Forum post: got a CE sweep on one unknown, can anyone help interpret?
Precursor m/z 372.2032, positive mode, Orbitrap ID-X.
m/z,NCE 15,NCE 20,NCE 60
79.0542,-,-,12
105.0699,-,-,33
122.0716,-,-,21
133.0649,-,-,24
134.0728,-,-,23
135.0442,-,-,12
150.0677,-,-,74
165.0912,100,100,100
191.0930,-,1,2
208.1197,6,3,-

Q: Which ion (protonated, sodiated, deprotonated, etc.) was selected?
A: [M+H]+
Q: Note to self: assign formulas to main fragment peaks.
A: 165.0912 C10H13O2+; 150.0677 C9H10O2+; 135.0442 C8H7O2+; 134.0728 C9H10O+; 133.0649 C9H9O+; 122.0716 C6H8N3+; 105.0699 C8H9+; 79.0542 C6H7+
Q: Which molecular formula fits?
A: C19H25N5O3
Q: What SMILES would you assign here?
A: C(=O)(NC(C)c1ccc(OC)c(OC)c1)N1CCN(c2ncccn2)CC1
